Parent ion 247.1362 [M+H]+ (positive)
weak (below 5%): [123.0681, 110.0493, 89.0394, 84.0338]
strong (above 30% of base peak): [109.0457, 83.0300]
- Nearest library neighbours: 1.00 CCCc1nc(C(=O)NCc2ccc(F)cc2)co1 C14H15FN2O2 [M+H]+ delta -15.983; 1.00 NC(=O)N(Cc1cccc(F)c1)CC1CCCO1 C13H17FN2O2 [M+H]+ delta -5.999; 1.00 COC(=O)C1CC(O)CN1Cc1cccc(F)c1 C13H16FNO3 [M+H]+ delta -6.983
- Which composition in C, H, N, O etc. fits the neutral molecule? C13H15FN4
- What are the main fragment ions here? 109.0457 C7H6F+, 89.0394 C7H5+
- Which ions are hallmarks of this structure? 109.0457 = fluorobenzyl
- Annotated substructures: benzene ring, aryl fluoride
- Suggested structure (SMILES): Cn1c(NCc2ccc(F)cc2)nnc1C1CC1
- Instrument: Bruker timsTOF Pro 2
- Collision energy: 60 eV
- CCS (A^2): 157.7
